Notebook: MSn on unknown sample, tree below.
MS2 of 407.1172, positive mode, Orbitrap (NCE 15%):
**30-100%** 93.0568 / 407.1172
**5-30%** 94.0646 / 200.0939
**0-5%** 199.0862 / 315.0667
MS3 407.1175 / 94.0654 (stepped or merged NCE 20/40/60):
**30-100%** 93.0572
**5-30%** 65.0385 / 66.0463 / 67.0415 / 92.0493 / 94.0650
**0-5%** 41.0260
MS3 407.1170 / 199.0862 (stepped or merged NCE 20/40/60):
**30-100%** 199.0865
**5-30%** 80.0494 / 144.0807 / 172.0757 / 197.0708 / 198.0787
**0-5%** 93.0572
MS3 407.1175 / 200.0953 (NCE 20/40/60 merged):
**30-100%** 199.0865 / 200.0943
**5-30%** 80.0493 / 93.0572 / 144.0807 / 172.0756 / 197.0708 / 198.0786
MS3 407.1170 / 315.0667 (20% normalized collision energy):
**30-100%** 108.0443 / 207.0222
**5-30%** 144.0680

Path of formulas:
C21H19N4O3S+, minus C15H11N3O3S gives C6H8N+
C21H19N4O3S+, minus C9H7N2O2S gives C12H12N2O+
1. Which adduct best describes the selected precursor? [M+H]+
2. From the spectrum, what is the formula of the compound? C21H18N4O3S
3. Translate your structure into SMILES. O=S(=O)(Nc1ccc(OCc2ccncc2)cc1)c1cnn(-c2ccccc2)c1
